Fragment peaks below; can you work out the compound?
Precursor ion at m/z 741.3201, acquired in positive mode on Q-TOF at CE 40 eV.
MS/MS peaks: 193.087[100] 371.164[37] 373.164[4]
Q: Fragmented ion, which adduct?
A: [2M+H]+
Q: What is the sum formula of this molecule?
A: C17H26N2O5S
Q: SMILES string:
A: CCOc1ccc(OCC)c(C(=O)N2CCC(NS(C)(=O)=O)CC2)c1
